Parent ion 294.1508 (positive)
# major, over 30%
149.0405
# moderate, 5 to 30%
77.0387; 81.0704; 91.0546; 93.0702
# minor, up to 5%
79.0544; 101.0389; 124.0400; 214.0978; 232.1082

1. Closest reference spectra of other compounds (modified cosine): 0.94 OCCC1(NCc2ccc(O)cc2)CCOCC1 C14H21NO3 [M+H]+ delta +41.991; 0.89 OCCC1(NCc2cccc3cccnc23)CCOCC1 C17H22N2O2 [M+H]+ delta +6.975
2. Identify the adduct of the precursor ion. [M+H]+
3. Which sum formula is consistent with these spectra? C16H20FNO3
4. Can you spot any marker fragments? 77.0387 = phenyl
5. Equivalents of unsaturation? 7
6. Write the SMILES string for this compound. OCCC1(NCc2cc3cc(F)ccc3o2)CCOCC1
7. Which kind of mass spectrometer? Bruker timsTOF Pro 2
8. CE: 40 eV
9. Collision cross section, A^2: 169.6
